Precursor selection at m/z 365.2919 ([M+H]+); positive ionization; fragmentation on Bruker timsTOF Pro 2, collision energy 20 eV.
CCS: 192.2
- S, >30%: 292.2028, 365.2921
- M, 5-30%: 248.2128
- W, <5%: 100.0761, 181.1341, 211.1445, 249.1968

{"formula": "C20H36N4O2", "neutral_losses": "C4H11N (diethylamine) to 292.2028", "smiles": "CCN(CC)C(=O)N1CCC(C(=O)N2CCC3(CCNCC3)CC2)CC1"}
